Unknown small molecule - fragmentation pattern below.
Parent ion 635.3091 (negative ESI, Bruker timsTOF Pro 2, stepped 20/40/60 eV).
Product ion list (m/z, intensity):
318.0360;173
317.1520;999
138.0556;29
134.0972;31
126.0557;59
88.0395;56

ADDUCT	[2M-H]-
NEUTRAL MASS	318.1580
FRAGMENTS	317.1520 C17H21N2O4-; 134.0972 C9H12N-; 126.0557 C6H8NO2-; 88.0395 C3H6NO2-
FORMULA	C17H22N2O4
GROUPS	carboxylic acid, amide, lactam, benzene ring
SMILES	Cc1cc(C)c(N2CC(C(=O)NC(C)C(=O)O)CC2=O)c(C)c1
NAME	(2S)-2-{[5-oxo-1-(2,4,6-trimethylphenyl)pyrrolidin-3-yl]formamido}propanoic acid
